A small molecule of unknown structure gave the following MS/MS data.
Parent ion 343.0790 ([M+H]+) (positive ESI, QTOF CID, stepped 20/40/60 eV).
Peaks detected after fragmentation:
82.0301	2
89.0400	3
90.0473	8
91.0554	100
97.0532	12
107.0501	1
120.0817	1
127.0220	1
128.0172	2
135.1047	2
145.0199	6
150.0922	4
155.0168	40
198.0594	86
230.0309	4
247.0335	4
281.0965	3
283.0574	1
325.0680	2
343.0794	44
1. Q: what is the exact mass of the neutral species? 342.0708
2. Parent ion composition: C14H19N2O4S2+
3. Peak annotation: 198.0594 C9H12NO2S+, 155.0168 C7H7O2S+, 97.0532 C5H7NO+, 91.0554 C7H7+, 90.0473 C7H6+
4. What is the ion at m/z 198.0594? C9H12NO2S+
5. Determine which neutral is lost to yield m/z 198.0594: C5H7NO2S
6. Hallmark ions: 91.0554 = benzyl/tropylium
7. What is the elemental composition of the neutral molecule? C14H18N2O4S2
8. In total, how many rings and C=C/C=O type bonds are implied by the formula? 7
9. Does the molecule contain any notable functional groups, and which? sulfonamide, benzene ring
10. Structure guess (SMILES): Cc1cc(CS(=O)Cc2cccc(S(=O)(=O)N(C)C)c2)no1
